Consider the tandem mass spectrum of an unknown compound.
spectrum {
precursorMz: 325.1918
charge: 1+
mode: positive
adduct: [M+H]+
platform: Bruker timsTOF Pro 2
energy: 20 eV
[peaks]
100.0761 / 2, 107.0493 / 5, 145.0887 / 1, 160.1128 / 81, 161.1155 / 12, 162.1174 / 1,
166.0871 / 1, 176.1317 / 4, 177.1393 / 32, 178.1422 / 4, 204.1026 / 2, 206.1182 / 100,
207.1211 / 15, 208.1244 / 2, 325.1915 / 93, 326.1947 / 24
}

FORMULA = C20H24N2O2
SMILES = CC1CN(C)c2ccccc2CN1C(=O)CCc1ccc(O)cc1
